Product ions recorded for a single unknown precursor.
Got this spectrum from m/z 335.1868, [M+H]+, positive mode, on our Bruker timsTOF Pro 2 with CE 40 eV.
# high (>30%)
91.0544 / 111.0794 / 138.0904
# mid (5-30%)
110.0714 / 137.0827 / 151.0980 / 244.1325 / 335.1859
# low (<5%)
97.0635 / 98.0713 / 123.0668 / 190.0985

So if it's [M+H]+, the molecule itself is 335.1868 - 1.0073 = 334.1795 Da.
Exam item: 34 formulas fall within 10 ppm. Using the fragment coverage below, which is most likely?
C12H24ClFN8 -0.4 ppm, 100%
C20H22N4O +0.5 ppm, 100%
C10H20F2N10O +1.7 ppm, 100%
C15H22F4N4 +4.4 ppm, 100%
C13H19FN10 +5.1 ppm, 100%
Explained-intensity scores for C20H22N4O and C15H22F4N4 are indistinguishable; the molecular formula is C20H22N4O (+0.5 ppm, RDBE 12).
Fragment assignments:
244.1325 C13H16N4O+, loss of C7H7
151.0980 C7H11N4+, loss of C13H12O
137.0827 C6H9N4+, loss of C14H14O
110.0714 C5H8N3+, loss of C15H15NO
91.0544 C7H7+, loss of C13H16N4O; benzyl/tropylium
Portions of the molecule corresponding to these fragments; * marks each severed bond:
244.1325 *Oc1ccc(CN2CCn3c(C)nnc3C2)cc1
151.0980 *CN1CCn2c(C)nnc2C1
137.0827 *N1CCn2c(C)nnc2C1
91.0544 *Cc1ccccc1
The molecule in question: 7-{[4-(benzyloxy)phenyl]methyl}-3-methyl-5H,6H,7H,8H-[1,2,4]triazolo[4,3-a]pyrazine (C20H22N4O), SMILES Cc1nnc2n1CCN(Cc1ccc(OCc3ccccc3)cc1)C2.
